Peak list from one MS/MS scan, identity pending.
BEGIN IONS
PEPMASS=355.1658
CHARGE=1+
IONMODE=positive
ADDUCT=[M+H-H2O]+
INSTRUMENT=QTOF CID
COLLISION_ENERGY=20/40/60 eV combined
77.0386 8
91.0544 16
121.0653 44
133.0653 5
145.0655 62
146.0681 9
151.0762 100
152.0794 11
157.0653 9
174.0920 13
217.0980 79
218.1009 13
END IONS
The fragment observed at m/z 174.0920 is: C11H12NO+
Identify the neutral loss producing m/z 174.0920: C9H11NO3
What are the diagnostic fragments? 91.0544 = benzyl/tropylium, 77.0386 = phenyl
Which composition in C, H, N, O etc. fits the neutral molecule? C20H24N2O5
Ring/double-bond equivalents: 10
Structure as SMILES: COc1cc(CNC2CCN(C(=O)c3ccoc3)CC2)cc2c1OCCO2
Identified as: 1-(furan-3-carbonyl)-N-[(8-methoxy-2,3-dihydro-1,4-benzodioxin-6-yl)methyl]piperidin-4-amine
